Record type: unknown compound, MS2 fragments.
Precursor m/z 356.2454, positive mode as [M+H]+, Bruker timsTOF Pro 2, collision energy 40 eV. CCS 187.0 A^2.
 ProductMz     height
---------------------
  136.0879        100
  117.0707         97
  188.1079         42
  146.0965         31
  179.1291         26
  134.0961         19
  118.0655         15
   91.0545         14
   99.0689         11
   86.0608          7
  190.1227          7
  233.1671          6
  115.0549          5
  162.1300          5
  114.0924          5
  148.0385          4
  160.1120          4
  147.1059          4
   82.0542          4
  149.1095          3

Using [M+H]+, the arithmetic 356.2454 - 1.0073 gives 355.2381 Da for M.
17 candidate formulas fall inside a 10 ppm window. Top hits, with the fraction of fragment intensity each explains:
C17H30FN5O2 -0.6 ppm, 87%
C18H34N3O2P -2.1 ppm, 87%
C20H29N5O +2.6 ppm, 100%
Formula C20H29N5O matches the most product ion signal (+2.6 ppm, 9 rings plus double bonds).
So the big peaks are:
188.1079 C12H14NO+, loss of C8H16N4
179.1291 C9H15N4+, loss of C11H15NO
146.0965 C10H12N+, loss of C10H18N4O
136.0879 C7H10N3+, loss of C13H20N2O
117.0707 C9H9+, loss of C11H21N5O
Substructure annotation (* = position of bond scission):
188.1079 *CC1OCCN(C)C1c1ccccc1
179.1291 *CN(C)Cc1nnc(C)n1C1CC1
146.0965 *CCN(C)C(*)c1ccccc1
136.0879 *Cc1nnc(C)n1C1CC1
The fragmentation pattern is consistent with Cc1nnc(CN(C)CC2OCCN(C)C2c2ccccc2)n1C1CC1, formula C20H29N5O.
